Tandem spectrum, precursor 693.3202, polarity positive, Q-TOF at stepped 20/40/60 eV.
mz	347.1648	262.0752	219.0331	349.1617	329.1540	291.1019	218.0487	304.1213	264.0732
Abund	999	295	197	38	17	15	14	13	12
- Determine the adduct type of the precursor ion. [2M+H]+
- What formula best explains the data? C18H23ClN4O
- What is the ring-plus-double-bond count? 9
- Identify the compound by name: (3S)-1-[1-(2-chlorophenyl)-4-methyl-1H-pyrazole-3-carbonyl]-3-(propan-2-yl)piperazine
- Give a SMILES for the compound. Cc1cn(-c2ccccc2Cl)nc1C(=O)N1CCNC(C(C)C)C1
